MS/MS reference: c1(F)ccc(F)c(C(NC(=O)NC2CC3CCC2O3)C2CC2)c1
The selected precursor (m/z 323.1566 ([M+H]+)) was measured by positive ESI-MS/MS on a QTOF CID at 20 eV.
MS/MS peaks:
79.0545 0.02; 96.0810 0.02; 97.0650 0.07; 114.0918 1.00; 167.0670 0.13; 184.0934 0.08; 323.1568 0.19
CCS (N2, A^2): 174.1
